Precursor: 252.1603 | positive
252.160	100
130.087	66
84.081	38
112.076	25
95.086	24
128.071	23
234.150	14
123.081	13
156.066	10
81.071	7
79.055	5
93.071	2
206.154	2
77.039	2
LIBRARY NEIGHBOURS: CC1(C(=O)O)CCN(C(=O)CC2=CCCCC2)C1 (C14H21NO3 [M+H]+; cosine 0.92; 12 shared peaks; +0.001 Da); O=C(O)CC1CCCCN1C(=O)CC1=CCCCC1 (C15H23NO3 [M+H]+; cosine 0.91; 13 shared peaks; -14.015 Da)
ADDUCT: [M+H]+
NEUTRAL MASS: 251.1521
CANDIDATE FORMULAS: C7H21N7OS (+0.8 ppm), C14H21NO3 (+3.5 ppm), C12H23F2NS (+4.4 ppm), C11H25NO3S (-9.9 ppm); 9 CHNOPSFCl formulas within 10 ppm
FORMULA: C14H21NO3
PRECURSOR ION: C14H22NO3+
FRAGMENTS: 234.150 C14H20NO2+; 156.066 C7H10NO3+; 130.087 C6H12NO2+; 128.071 C6H10NO2+; 123.081 C8H11O+; 112.076 C6H10NO+; 95.086 C7H11+; 84.081 C5H10N+
RDBE: 5
SMILES: O=C(O)C1CCCN(C(=O)CC2=CCCCC2)C1
INSTRUMENT: Bruker timsTOF Pro 2
COLLISION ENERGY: 20/40/60 eV combined
